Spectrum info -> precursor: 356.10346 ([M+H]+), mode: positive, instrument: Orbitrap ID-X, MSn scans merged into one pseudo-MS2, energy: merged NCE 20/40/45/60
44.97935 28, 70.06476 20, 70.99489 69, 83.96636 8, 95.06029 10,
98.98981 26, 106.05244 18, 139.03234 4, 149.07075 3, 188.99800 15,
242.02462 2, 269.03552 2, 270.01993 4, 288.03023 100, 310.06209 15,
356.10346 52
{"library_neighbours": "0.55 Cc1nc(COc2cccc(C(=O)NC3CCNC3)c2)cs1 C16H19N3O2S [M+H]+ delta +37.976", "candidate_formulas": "C15H18ClF4NO2 (-0.1 ppm), C8H20F3N5O3S2 (+0.6 ppm), C16H16F3N3OS (-1.2 ppm), C19H15F2N3S (+2.0 ppm), C16H14ClN7O (+3.8 ppm); 48 CHNOPSFCl formulas within 5 ppm", "formula": "C16H16F3N3OS", "fragments": "310.06209 C14H11F3N3S+, 288.03023 C15H8F2NOS+, 70.06476 C4H8N+", "diagnostic_ions": "70.06476 = pyrrolinium (proline/pyrrolidine immonium)", "groups": "amide, primary amine, benzene ring, pyrrolidine, thiazole, trifluoromethyl", "smiles": "Cc1sc(-c2ccc(C(F)(F)F)cc2)nc1C(=O)N1CCC(N)C1"}
